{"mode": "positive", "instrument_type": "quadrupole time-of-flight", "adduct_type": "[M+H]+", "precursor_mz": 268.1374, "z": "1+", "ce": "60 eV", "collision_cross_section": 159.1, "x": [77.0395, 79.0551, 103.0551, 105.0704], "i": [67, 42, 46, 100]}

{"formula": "C14H21NO2S", "smiles": "CCCNC(=O)C(C)S(=O)Cc1cccc(C)c1"}
